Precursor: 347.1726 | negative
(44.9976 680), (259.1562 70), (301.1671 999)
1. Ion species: [M+HCOO]-
2. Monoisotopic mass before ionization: 302.1743
3. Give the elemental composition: C16H22N4O2
4. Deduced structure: CC(=O)N1CCC(C(=O)NC2CN(c3ccccn3)C2)CC1
5. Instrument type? Orbitrap ID-X
6. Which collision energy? 20% (normalized)
